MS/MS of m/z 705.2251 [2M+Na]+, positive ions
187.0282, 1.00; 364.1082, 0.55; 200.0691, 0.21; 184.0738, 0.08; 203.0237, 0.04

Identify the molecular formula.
C18H16FN3O3
What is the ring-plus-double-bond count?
12
Structure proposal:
CC(C)Oc1ccc(-c2nonc2NC(=O)c2ccc(F)cc2)cc1
Which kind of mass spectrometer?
Bruker timsTOF Pro 2
CE:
60 eV
CCS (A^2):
287.8
